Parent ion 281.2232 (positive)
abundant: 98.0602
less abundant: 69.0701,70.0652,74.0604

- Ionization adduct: [M+H]+
- What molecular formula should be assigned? C16H28N2O2
- Assign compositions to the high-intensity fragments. 98.0602 C5H8NO+, 70.0652 C4H8N+, 69.0701 C5H9+
- Which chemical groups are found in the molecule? amide; lactam
- Enter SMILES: CN(C(=O)CC1CCCC(=O)N1)C1CCC(C)(C)CC1
- Which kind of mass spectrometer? Bruker timsTOF Pro 2
- Collision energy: 60 eV
- Collision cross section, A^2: 177.2
